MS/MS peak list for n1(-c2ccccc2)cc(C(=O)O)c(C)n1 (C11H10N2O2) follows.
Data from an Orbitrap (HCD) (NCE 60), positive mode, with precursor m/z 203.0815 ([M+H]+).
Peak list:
LESS ABUNDANT [5 to 30%]: 144.0439; 118.0647; 116.0491; 106.0647; 105.0443; 65.0382; 51.0227. ABUNDANT [over 30%]: 117.0569; 95.0487; 91.0538; 77.0382; 42.0336.
